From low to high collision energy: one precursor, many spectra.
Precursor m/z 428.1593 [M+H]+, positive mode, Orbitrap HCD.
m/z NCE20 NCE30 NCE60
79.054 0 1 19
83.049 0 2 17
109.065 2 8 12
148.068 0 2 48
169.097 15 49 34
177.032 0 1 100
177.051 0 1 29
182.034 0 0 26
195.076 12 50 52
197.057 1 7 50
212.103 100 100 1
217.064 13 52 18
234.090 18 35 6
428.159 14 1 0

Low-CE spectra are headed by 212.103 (C9H14N3O3+); high-CE spectra are headed by 177.032 (C8H5F4+).
formula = C20H21F4N3O3
smiles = O=C(NCC1(c2cc(F)cc(C(F)(F)F)c2)CC1)Nc1cc(C2CCOCC2)on1
name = 3-({1-[3-fluoro-5-(trifluoromethyl)phenyl]cyclopropyl}methyl)-1-[5-(oxan-4-yl)-1,2-oxazol-3-yl]urea
